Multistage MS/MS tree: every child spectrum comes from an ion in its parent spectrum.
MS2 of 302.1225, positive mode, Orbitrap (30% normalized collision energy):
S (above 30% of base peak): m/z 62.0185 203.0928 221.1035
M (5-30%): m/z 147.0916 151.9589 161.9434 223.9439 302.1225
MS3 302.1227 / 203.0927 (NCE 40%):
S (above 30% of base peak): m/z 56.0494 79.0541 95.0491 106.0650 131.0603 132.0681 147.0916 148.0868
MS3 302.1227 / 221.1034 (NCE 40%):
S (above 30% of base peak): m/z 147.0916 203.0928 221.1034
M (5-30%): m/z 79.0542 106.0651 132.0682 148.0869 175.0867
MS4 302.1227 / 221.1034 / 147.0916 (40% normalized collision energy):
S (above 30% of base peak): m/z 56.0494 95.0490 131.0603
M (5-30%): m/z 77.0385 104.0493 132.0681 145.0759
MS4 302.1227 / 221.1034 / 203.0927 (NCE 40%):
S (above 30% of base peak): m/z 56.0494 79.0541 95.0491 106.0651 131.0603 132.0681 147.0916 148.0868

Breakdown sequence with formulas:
C12H15F3N5O+, minus C2H4F3N gives C10H11N4O+
- Adduct: [M+H]+
- Write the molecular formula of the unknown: C12H14F3N5O
- Give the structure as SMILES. Cc1nn(C)c(C)c1-c1cc(C(=O)NCC(F)(F)F)[nH]n1
